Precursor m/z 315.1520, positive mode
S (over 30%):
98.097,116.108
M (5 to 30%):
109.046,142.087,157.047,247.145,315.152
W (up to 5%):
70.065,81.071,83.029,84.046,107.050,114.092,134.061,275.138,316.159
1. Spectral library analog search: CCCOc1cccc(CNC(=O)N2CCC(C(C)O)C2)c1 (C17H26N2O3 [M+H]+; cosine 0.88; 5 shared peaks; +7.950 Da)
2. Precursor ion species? [M+H]+
3. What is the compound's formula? C15H20F2N2O3
4. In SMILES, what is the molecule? C1C(C)OC(C)CN1C(=O)NCc1cccc(OC(F)F)c1
5. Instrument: Bruker timsTOF Pro 2
6. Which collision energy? stepped 20/40/60 eV
7. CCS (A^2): 172.4
